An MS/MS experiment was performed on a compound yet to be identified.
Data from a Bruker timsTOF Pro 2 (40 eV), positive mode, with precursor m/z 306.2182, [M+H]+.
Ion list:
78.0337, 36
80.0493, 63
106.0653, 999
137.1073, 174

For [M+H]+ the neutral molecule weighs 306.2182 - 1.0073 = 305.2109.
The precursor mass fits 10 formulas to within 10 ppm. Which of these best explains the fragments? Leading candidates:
C10H27N9S -0.3 ppm, 19%
C17H27N3O2 +2.0 ppm, 100%
C12H25F2N7 -9.9 ppm, 19%
C15H26F3N3 +10.0 ppm, 19%
Chosen: C17H27N3O2. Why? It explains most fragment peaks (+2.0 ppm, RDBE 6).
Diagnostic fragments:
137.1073 C8H13N2+, loss of C9H15NO2
106.0653 C7H8N+, loss of C10H20N2O2
80.0493 C5H6N+, loss of C12H22N2O2
78.0337 C5H4N+, loss of C12H24N2O2
Here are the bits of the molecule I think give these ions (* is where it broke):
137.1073 *N(C)C(C)c1ccccn1
106.0653 *C(C)c1ccccn1
80.0493 *c1ccccn1
78.0337 *c1ccccn1
So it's CCOC1CC(NC(=O)N(C)C(C)c2ccccn2)C1(C)C, which fits C17H27N3O2.
